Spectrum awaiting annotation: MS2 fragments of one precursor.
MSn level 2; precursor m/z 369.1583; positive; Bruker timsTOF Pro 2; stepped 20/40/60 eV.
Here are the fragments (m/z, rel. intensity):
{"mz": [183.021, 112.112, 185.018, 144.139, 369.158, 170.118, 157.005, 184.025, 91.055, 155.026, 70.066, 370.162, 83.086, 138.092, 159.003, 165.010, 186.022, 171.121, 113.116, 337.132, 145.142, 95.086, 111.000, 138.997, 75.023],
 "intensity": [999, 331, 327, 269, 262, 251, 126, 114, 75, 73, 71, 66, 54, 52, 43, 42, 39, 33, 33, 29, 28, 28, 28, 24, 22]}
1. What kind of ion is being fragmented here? [M+H]+
2. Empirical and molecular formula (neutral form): C18H25ClN2O4
3. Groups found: methoxy, urea, benzene ring, piperidine, aryl chloride
4. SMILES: COC1CCN(C(=O)NCc2cc(Cl)c3c(c2)OCCO3)CC1(C)C
5. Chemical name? N-[(8-chloro-2,3-dihydro-1,4-benzodioxin-6-yl)methyl]-4-methoxy-3,3-dimethylpiperidine-1-carboxamide
